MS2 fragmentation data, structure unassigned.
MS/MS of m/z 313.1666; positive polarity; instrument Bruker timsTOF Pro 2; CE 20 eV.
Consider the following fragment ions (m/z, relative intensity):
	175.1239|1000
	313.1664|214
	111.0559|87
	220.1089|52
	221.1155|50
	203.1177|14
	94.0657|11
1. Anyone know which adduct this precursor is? [M+H]+
2. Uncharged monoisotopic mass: 312.1586
3. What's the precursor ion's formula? C17H21N4O2+
4. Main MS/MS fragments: 221.1155 C11H15N3O2+, 220.1089 C11H14N3O2+, 175.1239 C11H15N2+, 111.0559 C5H7N2O+
5. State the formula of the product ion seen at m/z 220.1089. C11H14N3O2+
6. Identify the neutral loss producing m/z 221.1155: C6H6N
7. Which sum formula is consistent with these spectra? C17H20N4O2
8. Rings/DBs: 10
9. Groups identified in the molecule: amide, phenol, tertiary amine, pyridine, piperidine
10. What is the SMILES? O=C(Nc1ncccc1O)C1CCCCN1Cc1cccnc1
